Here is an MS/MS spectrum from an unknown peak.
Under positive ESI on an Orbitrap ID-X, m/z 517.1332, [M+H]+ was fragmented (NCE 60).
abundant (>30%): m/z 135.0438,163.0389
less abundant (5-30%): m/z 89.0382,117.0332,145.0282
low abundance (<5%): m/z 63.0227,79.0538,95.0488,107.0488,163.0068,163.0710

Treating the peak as [M+H]+ leaves a neutral of 517.1332 - 1.0073 = 516.1259 Da.
5 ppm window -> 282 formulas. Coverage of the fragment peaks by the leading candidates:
C20H25ClN4O10 0.0 ppm, 100%
C31H26Cl2O3 0.0 ppm, 100%
C19H25N4O11P +0.3 ppm, 100%
C23H27Cl2F5O3 +0.4 ppm, 100%
C25H24O12 -1.7 ppm, 99%
Tied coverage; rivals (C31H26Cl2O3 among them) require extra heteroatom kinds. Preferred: C25H24O12, -1.7 ppm, RDBE 14.
Major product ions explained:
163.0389 C9H7O3+, loss of C16H18O9; caffeoyl acylium
145.0282 C9H5O2+, loss of C16H20O10
135.0438 C8H7O2+, loss of C17H18O10
117.0332 C8H5O+, loss of C17H20O11
89.0382 C7H5+, loss of C18H20O12
Biosynthetic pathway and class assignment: Shikimates and Phenylpropanoids; Phenylpropanoids (C6-C3)
Producer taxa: Echinacea angustifolia, Echinacea purpurea, Echinacea pallida, Cynara cardunculus and others
Compound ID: 1,4-Dicaffeoylquinic acid; molecular formula C25H24O12; SMILES O=C(C=Cc1ccc(O)c(O)c1)OC1C(O)CC(OC(=O)C=Cc2ccc(O)c(O)c2)(C(=O)O)CC1O
